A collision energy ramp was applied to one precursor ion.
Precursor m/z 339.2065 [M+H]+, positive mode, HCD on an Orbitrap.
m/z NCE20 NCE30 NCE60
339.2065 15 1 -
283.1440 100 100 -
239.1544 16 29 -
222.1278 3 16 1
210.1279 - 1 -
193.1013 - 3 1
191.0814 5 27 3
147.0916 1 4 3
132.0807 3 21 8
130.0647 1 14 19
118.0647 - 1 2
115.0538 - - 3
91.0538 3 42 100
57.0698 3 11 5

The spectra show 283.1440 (C17H19N2O2+) as the strongest signal at low energy, with 91.0538 (C7H7+) taking its place at high energy.
Elemental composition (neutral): C21H26N2O2
Structure, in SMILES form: c1cccc(CN2Cc3cccc(CNC(=O)OC(C)(C)C)c3C2)c1
